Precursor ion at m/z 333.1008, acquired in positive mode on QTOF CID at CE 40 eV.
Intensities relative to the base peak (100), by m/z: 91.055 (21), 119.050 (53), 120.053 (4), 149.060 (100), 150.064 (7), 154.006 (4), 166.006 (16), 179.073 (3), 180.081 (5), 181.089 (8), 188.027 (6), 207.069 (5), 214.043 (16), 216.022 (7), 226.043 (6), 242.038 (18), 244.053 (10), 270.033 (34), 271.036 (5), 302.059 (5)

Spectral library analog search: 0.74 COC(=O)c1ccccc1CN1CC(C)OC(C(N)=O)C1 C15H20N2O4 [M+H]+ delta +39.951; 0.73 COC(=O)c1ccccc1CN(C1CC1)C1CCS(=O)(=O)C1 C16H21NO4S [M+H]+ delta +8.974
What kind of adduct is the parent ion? [M+H]+
Monoisotopic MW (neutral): 332.0928
Empirical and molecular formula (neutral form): C17H17ClN2O3
Output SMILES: CNC(=O)c1cc(Cl)ccc1NCc1cccc(C(=O)OC)c1
Name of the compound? methyl 3-({[4-chloro-2-(methylcarbamoyl)phenyl]amino}methyl)benzoate
